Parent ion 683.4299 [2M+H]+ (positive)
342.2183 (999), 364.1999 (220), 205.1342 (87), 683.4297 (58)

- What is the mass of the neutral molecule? 341.2103
- Neutral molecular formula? C20H27N3O2
- Which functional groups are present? amide; urea; benzene ring
- Candidate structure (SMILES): O=C(NCc1cccc(NC(=O)C2CCC2)c1)NCC1CC=CCC1
- MS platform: Bruker timsTOF Pro 2
- Which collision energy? 20 eV
- CCS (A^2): 262.0
